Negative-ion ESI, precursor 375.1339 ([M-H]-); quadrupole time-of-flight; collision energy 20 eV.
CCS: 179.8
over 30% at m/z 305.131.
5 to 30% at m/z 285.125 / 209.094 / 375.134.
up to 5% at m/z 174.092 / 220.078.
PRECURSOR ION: C17H19F4N2O3-
FRAGMENTS: 305.131 C16H18FN2O3-; 285.125 C16H17N2O3-; 209.094 C10H13N2O3-
FORMULA: C17H20F4N2O3
SMILES: CC(C)C(NC(=O)c1ccccc1F)C(=O)N1CCC(O)(C(F)(F)F)C1
